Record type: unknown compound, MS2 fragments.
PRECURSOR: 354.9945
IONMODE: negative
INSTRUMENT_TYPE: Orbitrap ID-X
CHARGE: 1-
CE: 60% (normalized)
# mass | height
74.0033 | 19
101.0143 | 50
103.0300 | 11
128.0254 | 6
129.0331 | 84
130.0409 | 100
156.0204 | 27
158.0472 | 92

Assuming [M-H]-, what neutral mass results? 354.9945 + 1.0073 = 356.0018 Da.
Allowing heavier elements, C14H9BrN6O fits at -1.0 ppm (RDBE 13).
Formulas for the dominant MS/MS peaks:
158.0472 C7H4N5-, loss of C7H4BrNO
128.0254 C7H2N3-, loss of C7H6BrN3O
103.0300 C6H3N2-, loss of C8H5BrN4O
101.0143 C6HN2-, loss of C8H7BrN4O
The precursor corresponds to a C14H9BrN6O species with structure N#Cc1ccc(NC(=O)Nc2ccccc2Br)c2n[nH]nc12.
Class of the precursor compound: Benzenoids > Benzene and substituted derivatives > N-phenylureas
